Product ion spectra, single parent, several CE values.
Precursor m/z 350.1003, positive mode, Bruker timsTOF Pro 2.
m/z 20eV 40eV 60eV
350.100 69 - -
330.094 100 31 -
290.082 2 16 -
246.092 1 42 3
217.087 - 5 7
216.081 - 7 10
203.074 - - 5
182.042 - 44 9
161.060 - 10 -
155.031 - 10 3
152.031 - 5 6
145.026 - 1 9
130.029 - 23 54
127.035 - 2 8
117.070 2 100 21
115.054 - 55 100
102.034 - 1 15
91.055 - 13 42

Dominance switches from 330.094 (C18H14F2NO3+) to 115.054 (C9H7+) across the collision energy range.
1. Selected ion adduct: [M+H]+
2. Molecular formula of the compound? C18H14F3NO3
3. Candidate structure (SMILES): O=C(O)c1ccc2c(c1)CN(C(=O)c1ccccc1C(F)(F)F)CC2
